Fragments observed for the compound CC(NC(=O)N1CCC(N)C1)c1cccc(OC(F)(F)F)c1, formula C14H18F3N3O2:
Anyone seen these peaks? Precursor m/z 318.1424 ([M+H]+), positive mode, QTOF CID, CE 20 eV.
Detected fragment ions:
Dominant, >30% at m/z 130.098 [C5H12N3O+],113.071 [C5H9N2O+].
Intermediate, 5-30% at m/z 318.143 [C14H19F3N3O2+],189.053 [C9H8F3O+],87.092 [C4H11N2+],85.040 [C3H5N2O+].
Minor, <5% at m/z 70.066 [C4H8N+].
